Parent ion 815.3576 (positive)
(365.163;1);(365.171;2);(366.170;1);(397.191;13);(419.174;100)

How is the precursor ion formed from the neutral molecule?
[2M+Na]+
Molecular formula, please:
C23H25FN2O3
Main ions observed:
419.174 C23H25FN2NaO3+
Unsaturation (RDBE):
12
Instrument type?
Bruker timsTOF Pro 2
CE:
40 eV
Collision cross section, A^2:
280.4
